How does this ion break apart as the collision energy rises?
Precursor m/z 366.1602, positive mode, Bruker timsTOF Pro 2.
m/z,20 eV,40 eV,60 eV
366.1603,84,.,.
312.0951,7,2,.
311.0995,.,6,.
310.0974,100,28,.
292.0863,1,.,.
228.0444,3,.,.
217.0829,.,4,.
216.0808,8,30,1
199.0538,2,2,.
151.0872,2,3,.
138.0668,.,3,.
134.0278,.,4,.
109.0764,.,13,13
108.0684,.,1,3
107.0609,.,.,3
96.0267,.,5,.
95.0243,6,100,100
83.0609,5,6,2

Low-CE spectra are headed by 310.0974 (C12H16N5O3S+); high-CE spectra are headed by 95.0243 (C4H3N2O+).
By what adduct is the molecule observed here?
[M+H]+
Annotated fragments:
310.0974 C12H16N5O3S+; 109.0764 C6H9N2+; 95.0243 C4H3N2O+
Molecular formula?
C16H23N5O3S
Proposed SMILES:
Cn1cc(C2CS(=O)(=O)CCN2C(=O)c2cnn(C(C)(C)C)c2)cn1
Which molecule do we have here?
4-(1-tert-butyl-1H-pyrazole-4-carbonyl)-3-(1-methyl-1H-pyrazol-4-yl)-1lambda6-thiomorpholine-1,1-dione
